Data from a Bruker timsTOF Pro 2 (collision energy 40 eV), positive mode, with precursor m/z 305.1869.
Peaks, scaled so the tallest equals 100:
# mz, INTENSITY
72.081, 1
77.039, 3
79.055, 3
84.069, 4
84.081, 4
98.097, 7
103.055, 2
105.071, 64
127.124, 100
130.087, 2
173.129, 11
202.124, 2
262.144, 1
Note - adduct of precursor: [M+H]+. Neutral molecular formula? C17H24N2O3. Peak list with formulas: 173.129 C8H17N2O2+, 127.124 C7H15N2+, 105.071 C8H9+, 98.097 C6H12N+, 84.081 C5H10N+, 84.069 C4H8N2+. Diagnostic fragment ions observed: 77.039 = phenyl. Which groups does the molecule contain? carboxylic acid, amide, tertiary amine, benzene ring, piperazine. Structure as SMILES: CCC(C(=O)O)N1CCN(C(=O)Cc2ccc(C)cc2)CC1.
